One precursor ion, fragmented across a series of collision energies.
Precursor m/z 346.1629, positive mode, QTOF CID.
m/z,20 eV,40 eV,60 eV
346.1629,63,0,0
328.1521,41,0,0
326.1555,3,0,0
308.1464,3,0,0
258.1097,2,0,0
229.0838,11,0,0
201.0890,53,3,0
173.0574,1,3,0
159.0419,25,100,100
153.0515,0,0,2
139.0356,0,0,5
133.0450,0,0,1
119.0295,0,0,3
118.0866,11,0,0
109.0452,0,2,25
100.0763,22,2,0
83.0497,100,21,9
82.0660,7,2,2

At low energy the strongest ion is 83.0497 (C5H7O+), but at high energy 159.0419 (C8H6F3+) outgrows it.
{"adduct": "[M+H]+", "fragments": "328.1521 C17H21F3NO2+; 229.0838 C12H12F3O+; 201.0890 C11H12F3+; 159.0419 C8H6F3+; 118.0866 C5H12NO2+; 109.0452 C7H6F+; 100.0763 C5H10NO+; 83.0497 C5H7O+", "formula": "C17H22F3NO3", "smiles": "CCC(Cc1ccc(C(F)(F)F)cc1)C(=O)NCC1(O)CCOC1"}
